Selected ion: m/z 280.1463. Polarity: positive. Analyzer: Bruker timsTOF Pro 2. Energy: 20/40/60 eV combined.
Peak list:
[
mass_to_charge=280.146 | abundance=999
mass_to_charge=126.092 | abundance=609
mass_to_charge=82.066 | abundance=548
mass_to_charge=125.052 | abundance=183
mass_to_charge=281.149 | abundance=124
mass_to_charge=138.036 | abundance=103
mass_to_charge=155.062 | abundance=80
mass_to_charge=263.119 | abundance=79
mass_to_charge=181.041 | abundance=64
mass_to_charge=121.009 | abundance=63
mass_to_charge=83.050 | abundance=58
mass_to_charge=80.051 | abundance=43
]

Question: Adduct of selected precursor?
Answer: [M+H]+
Question: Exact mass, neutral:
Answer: 279.1383
Question: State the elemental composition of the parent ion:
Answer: C14H19FN3O2+
Question: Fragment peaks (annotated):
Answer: 155.062 C7H8FN2O+, 138.036 C7H5FNO+, 126.092 C7H12NO+, 125.052 C6H6FN2+, 82.066 C5H8N+
Question: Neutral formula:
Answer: C14H18FN3O2
Question: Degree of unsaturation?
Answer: 7
Question: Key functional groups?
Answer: amide; secondary amine; benzene ring; piperidine; aryl fluoride
Question: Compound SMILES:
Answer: NC(=O)c1ccc(NC(=O)CC2CCNCC2)cc1F
